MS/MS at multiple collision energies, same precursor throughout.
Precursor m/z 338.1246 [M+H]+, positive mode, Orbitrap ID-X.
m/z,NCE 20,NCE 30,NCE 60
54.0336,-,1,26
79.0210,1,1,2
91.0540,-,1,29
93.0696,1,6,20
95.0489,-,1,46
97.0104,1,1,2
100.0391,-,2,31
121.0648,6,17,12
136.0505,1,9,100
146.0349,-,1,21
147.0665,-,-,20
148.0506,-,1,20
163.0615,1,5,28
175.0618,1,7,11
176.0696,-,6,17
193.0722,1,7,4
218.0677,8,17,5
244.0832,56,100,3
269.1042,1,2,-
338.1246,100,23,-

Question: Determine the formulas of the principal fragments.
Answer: 244.0832 C11H10N5O2+, 218.0677 C9H8N5O2+, 175.0618 C8H7N4O+, 163.0615 C7H7N4O+, 148.0506 C7H6N3O+, 147.0665 C7H7N4+, 146.0349 C7H4N3O+, 121.0648 C8H9O+
Question: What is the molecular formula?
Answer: C17H15N5O3
Question: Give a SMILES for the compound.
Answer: O=c1c2cnn(CCOc3ccccc3)c2ncn1Cc1ccon1
